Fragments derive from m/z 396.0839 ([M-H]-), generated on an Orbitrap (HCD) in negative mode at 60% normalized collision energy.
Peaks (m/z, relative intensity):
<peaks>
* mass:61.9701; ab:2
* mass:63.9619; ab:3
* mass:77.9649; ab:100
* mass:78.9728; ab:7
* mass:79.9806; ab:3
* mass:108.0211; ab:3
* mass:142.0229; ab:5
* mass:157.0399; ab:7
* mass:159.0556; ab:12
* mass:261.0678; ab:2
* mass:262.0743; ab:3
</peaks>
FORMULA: C17H17F2N3O4S
SMILES: COc1ccc(C(F)(F)C(=O)Nc2ccc3c(c2)N(S(N)(=O)=O)CC3)cc1
